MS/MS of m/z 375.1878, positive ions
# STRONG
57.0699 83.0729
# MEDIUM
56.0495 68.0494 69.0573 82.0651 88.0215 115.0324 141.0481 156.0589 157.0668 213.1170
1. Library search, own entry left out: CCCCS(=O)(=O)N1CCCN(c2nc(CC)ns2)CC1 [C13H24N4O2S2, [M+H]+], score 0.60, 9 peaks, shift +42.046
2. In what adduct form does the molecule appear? [M+H]+
3. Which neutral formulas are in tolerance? C16H30N4O2S2 (-1.3 ppm), C22H28FO2P (-1.5 ppm), C14H30O11 (+4.6 ppm); 36 CHNOPSFCl formulas within 5 ppm
4. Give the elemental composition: C16H30N4O2S2
5. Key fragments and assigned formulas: 157.0668 C6H11N3S+; 156.0589 C6H10N3S+; 141.0481 C6H9N2S+; 115.0324 C4H7N2S+; 83.0729 C5H9N+; 82.0651 C5H8N+; 68.0494 C4H6N+; 57.0699 C4H9+
6. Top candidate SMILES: CCc1nsc(N2CCCN(S(=O)(=O)CCCC(C)(C)C)CC2)n1
7. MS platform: Orbitrap ID-X
8. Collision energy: NCE 60
